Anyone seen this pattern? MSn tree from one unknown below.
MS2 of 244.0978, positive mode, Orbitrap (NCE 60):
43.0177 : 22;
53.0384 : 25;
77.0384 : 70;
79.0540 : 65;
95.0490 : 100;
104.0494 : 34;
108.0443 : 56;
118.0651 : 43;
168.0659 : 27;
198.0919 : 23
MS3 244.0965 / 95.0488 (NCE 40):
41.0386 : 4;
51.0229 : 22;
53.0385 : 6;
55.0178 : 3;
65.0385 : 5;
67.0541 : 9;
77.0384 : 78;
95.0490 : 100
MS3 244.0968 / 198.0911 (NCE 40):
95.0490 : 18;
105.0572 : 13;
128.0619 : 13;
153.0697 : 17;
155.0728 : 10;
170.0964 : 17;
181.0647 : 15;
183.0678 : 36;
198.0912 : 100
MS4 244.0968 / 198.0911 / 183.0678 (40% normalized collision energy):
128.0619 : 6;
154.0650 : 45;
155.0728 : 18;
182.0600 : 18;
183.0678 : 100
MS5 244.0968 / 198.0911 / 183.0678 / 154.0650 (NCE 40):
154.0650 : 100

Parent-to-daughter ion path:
C14H14NO3+, minus CH2O2 gives C13H12NO+, minus CH3 gives C12H9NO+, minus CHO gives C11H8N+
1. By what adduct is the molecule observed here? [M+H]+
2. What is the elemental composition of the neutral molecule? C14H13NO3
3. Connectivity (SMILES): c1(-n2c(C)c(C(=O)O)c(C)cc2=O)ccccc1
4. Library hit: 2,4-dimethyl-6-oxo-1-phenyl-1,6-dihydropyridine-3-carboxylic acid
